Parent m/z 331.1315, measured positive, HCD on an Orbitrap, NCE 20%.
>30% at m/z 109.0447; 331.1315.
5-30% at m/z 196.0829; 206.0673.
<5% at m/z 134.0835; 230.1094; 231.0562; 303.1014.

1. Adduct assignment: [M+H]+
2. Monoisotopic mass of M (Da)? 330.1241
3. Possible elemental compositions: C15H15FN6O2 (+0.5 ppm), C10H18F4N6S (-2.3 ppm), C12H19ClF4N4 (+2.4 ppm), C15H23O6P (+3.0 ppm), C20H17F3O (+3.3 ppm); 31 CHNOPSFCl formulas within 5 ppm
4. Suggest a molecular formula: C15H15FN6O2
5. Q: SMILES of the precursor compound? CCn1nnc2c(=O)n(CC(=O)NCc3ccc(F)cc3)cnc21
